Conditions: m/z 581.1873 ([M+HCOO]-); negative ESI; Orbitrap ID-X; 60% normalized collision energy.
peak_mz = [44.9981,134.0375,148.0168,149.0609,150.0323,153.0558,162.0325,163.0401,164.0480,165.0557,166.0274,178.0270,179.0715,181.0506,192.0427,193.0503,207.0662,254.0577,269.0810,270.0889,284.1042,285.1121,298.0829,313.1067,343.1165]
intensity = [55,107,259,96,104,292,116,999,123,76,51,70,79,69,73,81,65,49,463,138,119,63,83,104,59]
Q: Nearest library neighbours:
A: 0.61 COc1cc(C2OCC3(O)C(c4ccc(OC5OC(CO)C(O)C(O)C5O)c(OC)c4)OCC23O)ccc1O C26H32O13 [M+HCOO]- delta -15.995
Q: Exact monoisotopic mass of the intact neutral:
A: 536.1894
Q: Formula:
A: C26H32O12
Q: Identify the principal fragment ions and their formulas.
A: 313.1067 C18H17O5-, 164.0480 C9H8O3-, 163.0401 C9H7O3-, 162.0325 C9H6O3-, 153.0558 C8H9O3-, 150.0323 C8H6O3-, 148.0168 C8H4O3-, 134.0375 C8H6O2-
Q: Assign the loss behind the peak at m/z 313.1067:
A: C9H16O9
Q: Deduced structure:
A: COc1cc(C2OCC3C(c4ccc(OC5OC(CO)C(O)C(O)C5O)c(OC)c4)OCC23O)ccc1O
Q: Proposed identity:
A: 8-Hydroxypinoresinol 4'-glucoside
Q: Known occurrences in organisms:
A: Valeriana prionophylla, Eucommia ulmoides
